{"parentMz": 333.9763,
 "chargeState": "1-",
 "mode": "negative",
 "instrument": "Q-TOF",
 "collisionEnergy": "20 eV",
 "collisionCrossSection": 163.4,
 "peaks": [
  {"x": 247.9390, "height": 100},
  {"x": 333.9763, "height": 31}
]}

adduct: [M-H]-
formula: C11H14BrNO4S
groups: carboxylic acid; sulfonamide; benzene ring; aryl bromide
smiles: Cc1ccc(Br)cc1S(=O)(=O)NCCCC(=O)O
